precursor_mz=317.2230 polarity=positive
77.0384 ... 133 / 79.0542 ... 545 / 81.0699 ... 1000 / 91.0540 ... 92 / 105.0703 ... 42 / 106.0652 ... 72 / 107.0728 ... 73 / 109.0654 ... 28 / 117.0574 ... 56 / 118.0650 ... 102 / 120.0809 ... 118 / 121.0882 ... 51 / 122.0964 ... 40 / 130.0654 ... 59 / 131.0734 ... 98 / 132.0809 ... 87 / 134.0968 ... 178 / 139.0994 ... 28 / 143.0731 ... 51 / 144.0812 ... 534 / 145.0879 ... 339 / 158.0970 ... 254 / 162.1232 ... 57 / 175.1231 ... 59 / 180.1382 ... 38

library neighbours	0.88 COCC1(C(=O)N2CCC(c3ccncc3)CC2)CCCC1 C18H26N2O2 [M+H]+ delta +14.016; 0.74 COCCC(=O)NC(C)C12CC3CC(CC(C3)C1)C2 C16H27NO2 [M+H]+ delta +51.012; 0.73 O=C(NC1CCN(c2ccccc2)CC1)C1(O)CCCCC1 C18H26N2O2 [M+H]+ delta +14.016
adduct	[M+H]+
candidate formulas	C16H29FN2O3 (-1.6 ppm), C19H28N2O2 (+2.0 ppm), C14H28F4N2O (+6.2 ppm); 12 CHNOPSFCl formulas within 10 ppm
formula	C19H28N2O2
fragments	158.0970 C11H12N+; 145.0879 C10H11N+; 144.0812 C10H10N+; 134.0968 C9H12N+; 120.0809 C8H10N+; 81.0699 C6H9+; 79.0542 C6H7+; 77.0384 C6H5+
diagnostic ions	91.0540 = benzyl/tropylium, 77.0384 = phenyl
groups	amide, alcohol, aniline nitrogen, benzene ring
smiles	N1(C(=O)C2CCC(O)CC2)Cc2ccccc2N(C)CC1CC
name	4-(3-ethyl-1-methyl-2,3,4,5-tetrahydro-1H-1,4-benzodiazepine-4-carbonyl)cyclohexan-1-ol
instrument	Bruker timsTOF Pro 2
collision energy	60 eV
ccs	175.7
